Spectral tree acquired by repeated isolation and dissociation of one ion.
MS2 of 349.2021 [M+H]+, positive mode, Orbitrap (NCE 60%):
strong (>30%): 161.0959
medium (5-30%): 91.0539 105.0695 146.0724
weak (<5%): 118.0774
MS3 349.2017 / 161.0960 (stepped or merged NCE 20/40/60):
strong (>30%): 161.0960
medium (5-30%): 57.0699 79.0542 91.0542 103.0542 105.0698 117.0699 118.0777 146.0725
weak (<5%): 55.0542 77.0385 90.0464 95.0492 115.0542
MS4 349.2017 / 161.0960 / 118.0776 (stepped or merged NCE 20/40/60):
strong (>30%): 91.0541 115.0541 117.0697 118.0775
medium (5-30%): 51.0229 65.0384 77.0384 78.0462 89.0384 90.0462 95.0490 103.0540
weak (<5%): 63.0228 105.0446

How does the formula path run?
C21H25N4O+, minus C10H12N4 gives C11H13O+, minus C2H3O gives C9H10+
State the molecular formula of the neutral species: C21H24N4O
In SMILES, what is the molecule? Cc1ccc(-c2nc(N)n(C(=O)c3ccc(C(C)(C)C)cc3)n2)cc1C
